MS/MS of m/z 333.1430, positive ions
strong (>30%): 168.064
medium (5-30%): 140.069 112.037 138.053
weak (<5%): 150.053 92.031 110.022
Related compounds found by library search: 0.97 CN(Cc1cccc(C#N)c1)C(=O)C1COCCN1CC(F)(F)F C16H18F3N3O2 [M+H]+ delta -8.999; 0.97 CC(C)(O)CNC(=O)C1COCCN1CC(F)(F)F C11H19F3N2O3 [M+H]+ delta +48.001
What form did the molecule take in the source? [M+H]+
Formula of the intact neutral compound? C15H19F3N2O3
Fragment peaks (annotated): 168.064 C6H9F3NO+; 150.053 C6H7F3N+; 140.069 C5H9F3N+; 138.053 C5H7F3N+; 112.037 C3H5F3N+
Product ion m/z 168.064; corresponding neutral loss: C9H11NO2
Identify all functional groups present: amide; phenol; tertiary amine; benzene ring; morpholine; trifluoromethyl
Deduced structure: CCc1ccc(O)c(NC(=O)C2COCCN2CC(F)(F)F)c1
Instrument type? Bruker timsTOF Pro 2
Which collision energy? 40 eV
